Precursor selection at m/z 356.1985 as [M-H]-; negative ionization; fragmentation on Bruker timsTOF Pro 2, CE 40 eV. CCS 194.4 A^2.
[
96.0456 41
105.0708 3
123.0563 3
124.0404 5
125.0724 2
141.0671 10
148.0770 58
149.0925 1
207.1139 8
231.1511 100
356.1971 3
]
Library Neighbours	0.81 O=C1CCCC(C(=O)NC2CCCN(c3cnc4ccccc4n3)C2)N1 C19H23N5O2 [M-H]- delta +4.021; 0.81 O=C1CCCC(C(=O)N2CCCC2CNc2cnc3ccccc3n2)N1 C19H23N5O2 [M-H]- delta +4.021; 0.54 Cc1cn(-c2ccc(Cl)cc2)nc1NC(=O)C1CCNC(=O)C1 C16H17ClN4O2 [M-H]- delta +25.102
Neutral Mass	357.2052
Formula	C20H27N3O3
Precursor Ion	C20H26N3O3-
Smiles	O=C1CCCC(C(=O)N2CCCC(NC(=O)c3ccc(CC)cc3)C2)N1
